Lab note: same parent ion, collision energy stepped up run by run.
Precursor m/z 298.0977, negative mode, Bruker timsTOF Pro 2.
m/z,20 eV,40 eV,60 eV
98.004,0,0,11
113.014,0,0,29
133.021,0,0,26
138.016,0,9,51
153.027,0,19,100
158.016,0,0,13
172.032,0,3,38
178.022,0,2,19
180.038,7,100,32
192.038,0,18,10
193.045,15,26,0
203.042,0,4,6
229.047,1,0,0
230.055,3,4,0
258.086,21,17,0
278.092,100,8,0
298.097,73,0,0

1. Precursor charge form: [M-H]-
2. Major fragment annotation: 278.092 C14H11F3N3-, 258.086 C14H10F2N3-, 192.038 C9H4F2N3-, 180.038 C8H4F2N3-, 178.022 C8H2F2N3-, 172.032 C9H3FN3-, 158.016 C8HFN3-
3. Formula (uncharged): C14H13F4N3
4. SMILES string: Fc1cc2ncc(NCC3CCCC3(F)F)nc2cc1F
